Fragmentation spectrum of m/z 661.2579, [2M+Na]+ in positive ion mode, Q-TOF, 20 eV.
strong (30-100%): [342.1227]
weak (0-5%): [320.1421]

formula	C16H18FN3O3
precursor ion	C32H36F2N6NaO6+
fragments	342.1227 C16H18FN3NaO3+
